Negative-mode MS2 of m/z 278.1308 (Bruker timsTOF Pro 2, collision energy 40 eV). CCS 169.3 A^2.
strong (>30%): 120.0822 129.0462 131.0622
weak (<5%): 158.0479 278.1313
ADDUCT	[M-H]-
FORMULA	C17H17N3O
SMILES	Cc1ccc(C)c(NC(=O)Cc2c[nH]c3ncccc23)c1
